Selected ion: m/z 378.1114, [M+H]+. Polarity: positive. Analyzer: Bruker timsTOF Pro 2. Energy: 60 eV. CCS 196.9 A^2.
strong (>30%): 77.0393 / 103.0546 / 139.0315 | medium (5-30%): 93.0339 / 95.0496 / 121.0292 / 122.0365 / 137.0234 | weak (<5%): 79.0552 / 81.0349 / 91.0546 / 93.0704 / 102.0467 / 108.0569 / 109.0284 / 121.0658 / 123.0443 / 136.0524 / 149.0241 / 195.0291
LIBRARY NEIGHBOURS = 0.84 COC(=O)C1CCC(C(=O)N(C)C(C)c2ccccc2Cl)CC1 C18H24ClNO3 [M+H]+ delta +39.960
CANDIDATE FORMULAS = C19H20ClNO5 (+3.0 ppm), C10H25ClN5O4PS (-3.2 ppm), C13H20F5N3S2 (+5.9 ppm), C12H17ClFN7O4 (+7.1 ppm), C10H19F3N5O5P (-9.2 ppm); 123 CHNOPSFCl formulas within 10 ppm
FORMULA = C19H20ClNO5
FRAGMENTS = 139.0315 C8H8Cl+, 137.0234 C7H5O3+, 121.0292 C7H5O2+, 103.0546 C8H7+, 77.0393 C6H5+
SMILES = CCOc1cc(C(=O)NC(C)c2cccc(Cl)c2)ccc1OCC(=O)O
